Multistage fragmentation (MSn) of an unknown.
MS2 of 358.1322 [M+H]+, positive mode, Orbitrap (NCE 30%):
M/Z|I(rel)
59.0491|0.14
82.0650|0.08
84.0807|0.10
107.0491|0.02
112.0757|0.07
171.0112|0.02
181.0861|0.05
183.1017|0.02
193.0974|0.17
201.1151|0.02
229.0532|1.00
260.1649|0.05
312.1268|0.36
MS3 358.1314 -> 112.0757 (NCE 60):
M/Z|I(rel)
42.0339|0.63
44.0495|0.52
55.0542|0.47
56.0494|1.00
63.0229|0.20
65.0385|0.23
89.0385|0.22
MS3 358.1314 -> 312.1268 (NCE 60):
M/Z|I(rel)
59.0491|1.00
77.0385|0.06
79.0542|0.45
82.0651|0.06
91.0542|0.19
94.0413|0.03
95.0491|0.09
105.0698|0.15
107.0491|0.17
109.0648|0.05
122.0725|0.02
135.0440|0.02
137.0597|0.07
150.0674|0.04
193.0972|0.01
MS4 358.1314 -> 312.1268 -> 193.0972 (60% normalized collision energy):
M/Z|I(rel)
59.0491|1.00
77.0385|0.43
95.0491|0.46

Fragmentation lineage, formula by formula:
C16H24NO6S+ -(C10H14O5S)-> C6H10NO+
C16H24NO6S+ -(CH2O2)-> C15H22NO4S+
FORMULA: C16H23NO6S
SMILES: COCCOc1ccc(S(=O)(=O)N2CCCC(C(=O)O)C2)cc1C
